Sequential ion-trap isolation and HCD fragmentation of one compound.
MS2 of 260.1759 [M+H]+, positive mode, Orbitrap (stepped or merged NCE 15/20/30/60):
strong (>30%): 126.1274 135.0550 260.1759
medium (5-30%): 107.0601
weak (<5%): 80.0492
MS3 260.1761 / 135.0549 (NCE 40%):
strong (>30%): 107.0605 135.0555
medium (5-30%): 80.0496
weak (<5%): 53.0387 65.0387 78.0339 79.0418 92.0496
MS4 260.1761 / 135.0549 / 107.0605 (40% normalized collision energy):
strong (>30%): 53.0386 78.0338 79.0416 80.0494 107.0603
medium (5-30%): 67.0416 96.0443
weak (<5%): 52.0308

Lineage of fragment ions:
C15H22N3O+, minus C8H15N gives C7H7N2O+, minus CO gives C6H7N2+
Q: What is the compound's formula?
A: C15H21N3O
Q: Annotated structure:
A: Cc1ccncc1NC(=O)N1CCC2(CCCC2)C1
